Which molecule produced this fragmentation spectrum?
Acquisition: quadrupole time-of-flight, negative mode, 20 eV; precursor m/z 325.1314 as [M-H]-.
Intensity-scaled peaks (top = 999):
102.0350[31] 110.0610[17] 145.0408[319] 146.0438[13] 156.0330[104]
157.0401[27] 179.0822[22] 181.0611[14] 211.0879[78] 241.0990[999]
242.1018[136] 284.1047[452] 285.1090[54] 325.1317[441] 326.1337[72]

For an [M-H]- ion, the uncharged species has mass 325.1314 + 1.0073 = 326.1387 Da.
10 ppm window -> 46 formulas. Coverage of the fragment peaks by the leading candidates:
C10H18N10OS +0.3 ppm, 84%
C17H18N4O3 +2.4 ppm, 89%
C12H19ClN8O +5.0 ppm, 88%
C11H19N8O2P +5.6 ppm, 89%
Equal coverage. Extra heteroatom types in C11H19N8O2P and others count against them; C17H18N4O3 stands (+2.4 ppm, RDBE 11).
Peak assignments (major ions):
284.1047 C15H14N3O3-, loss of acetonitrile (C2H3N)
241.0990 C14H13N2O2-, loss of C3H4N2O
211.0879 C13H11N2O-, loss of C4H6N2O2
156.0330 C9H4N2O-, loss of C8H13N2O2
145.0408 C8H5N2O-, loss of C9H12N2O2
Explained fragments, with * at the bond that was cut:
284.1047 *c1cccc(C(=O)NC(c2nc(*)no2)C2CCOCC2)c1
241.0990 *C(NC(=O)c1cccc(C#N)c1)C1CCOCC1
156.0330 *C(*)NC(=O)c1cccc(C#N)c1
145.0408 *NC(=O)c1cccc(C#N)c1
Our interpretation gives 3-cyano-N-[(3-methyl-1,2,4-oxadiazol-5-yl)(oxan-4-yl)methyl]benzamide (C17H18N4O3): Cc1noc(C(NC(=O)c2cccc(C#N)c2)C2CCOCC2)n1
